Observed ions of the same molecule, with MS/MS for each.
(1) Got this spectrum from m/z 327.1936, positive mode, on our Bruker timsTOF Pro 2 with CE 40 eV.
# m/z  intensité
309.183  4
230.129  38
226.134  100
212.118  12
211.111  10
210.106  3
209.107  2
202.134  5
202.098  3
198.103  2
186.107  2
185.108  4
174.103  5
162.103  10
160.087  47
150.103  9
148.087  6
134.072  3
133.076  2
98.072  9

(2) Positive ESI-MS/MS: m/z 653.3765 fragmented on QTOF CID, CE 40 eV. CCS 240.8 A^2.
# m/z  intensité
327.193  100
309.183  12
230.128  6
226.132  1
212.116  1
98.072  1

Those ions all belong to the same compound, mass 326.1863 from 327.1936 as [M+H]+, 326.1846 from 653.3765 as [2M+H]+.
{"formula": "C17H22N6O", "fragments": "from the [M+H]+ precursor, 230.129 C13H16N3O+, 226.134 C14H16N3+, 212.118 C13H14N3+, 162.103 C9H12N3+, 160.087 C9H10N3+", "smiles": "Cc1cc(C)c(C#N)c(N2CCCC(O)(Cc3nncn3C)C2)n1"}
